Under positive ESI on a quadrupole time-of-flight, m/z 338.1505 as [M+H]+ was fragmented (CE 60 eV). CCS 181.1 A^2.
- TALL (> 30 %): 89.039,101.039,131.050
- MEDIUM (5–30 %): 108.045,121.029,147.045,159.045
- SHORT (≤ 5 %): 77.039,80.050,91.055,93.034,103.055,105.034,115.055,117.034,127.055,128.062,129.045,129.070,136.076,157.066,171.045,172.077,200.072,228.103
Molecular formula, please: C19H19N3O3
Which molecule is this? 2-[3-(4-methyl-1H-pyrazol-1-yl)piperidine-1-carbonyl]-4H-chromen-4-one
Which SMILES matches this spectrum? Cc1cnn(C2CCCN(C(=O)c3cc(=O)c4ccccc4o3)C2)c1
